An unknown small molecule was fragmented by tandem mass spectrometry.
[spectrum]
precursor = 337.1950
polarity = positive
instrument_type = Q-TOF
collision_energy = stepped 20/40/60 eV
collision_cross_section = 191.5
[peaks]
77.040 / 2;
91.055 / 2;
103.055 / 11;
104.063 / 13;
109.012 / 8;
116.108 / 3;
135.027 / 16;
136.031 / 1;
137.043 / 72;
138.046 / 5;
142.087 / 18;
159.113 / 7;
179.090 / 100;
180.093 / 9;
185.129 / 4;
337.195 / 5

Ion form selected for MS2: [M+H]+
Which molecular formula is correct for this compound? C18H28N2O2S
Compound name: 4-(hydroxymethyl)-N-{1-[4-(propan-2-ylsulfanyl)phenyl]ethyl}piperidine-1-carboxamide
Canonical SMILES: c1(C(C)NC(=O)N2CCC(CO)CC2)ccc(SC(C)C)cc1
